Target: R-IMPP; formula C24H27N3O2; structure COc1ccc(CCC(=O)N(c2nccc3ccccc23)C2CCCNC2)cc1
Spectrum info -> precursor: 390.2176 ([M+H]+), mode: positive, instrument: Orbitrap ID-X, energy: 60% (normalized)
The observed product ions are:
- INTENSE, over 30%: 84.0804 [C5H10N+],121.0647 [C8H9O+],211.1232 [C14H15N2+]
